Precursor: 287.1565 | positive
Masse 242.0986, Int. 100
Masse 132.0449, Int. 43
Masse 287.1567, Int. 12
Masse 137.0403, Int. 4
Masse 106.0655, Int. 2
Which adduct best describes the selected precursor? [M+H]+
Composition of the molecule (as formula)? C17H19FN2O
Top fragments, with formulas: 242.0986 C15H13FNO+; 137.0403 C8H6FO+; 132.0449 C8H6NO+
Q: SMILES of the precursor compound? CCNCc1ccccc1NC(=O)c1ccc(F)c(C)c1
Which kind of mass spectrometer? Bruker timsTOF Pro 2
Collision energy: 20 eV
CCS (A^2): 170.8
